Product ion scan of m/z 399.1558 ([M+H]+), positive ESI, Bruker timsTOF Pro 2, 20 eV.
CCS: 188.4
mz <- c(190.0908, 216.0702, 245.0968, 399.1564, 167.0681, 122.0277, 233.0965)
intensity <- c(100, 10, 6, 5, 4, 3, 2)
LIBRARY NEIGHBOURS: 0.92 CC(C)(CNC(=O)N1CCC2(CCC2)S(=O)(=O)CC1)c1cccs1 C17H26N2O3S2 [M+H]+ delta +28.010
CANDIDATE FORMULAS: C19H24F2N2O3S (+2.4 ppm), C20H27ClO6 (-2.7 ppm), C14H28ClF4N2O2P (-7.0 ppm); 143 CHNOPSFCl formulas within 10 ppm
FORMULA: C19H24F2N2O3S
FRAGMENTS: 216.0702 C9H14NO3S+; 190.0908 C8H16NO2S+; 167.0681 C10H9F2+
RDBE: 8
GROUPS: sulfone, urea, benzene ring, aryl fluoride
SMILES: O=C(NCC1CC1c1c(F)cccc1F)N1CCC2(CCC2)S(=O)(=O)CC1
